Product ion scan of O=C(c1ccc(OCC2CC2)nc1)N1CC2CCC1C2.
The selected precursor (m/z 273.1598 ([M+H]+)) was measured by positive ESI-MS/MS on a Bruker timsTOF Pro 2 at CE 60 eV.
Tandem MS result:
m/z | интенсивность
--- | ---
77.039 | 4
78.034 | 5
79.055 | 12
80.050 | 3
81.070 | 14
94.029 | 38
106.029 | 3
121.040 | 3
122.025 | 100
124.040 | 9
139.051 | 6
219.113 | 3
